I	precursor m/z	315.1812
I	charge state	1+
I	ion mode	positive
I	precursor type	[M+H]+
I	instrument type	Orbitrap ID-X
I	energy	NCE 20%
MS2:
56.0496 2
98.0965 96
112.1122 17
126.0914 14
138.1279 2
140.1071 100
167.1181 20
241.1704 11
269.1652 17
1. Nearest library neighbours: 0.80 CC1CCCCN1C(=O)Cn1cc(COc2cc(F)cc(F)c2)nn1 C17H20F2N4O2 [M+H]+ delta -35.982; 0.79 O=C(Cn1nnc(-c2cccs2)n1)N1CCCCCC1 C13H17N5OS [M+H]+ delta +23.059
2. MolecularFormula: C17H22N4O2
3. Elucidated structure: c1ccc(C(O)c2cn(CC(=O)N3CCC(C)CC3)nn2)cc1
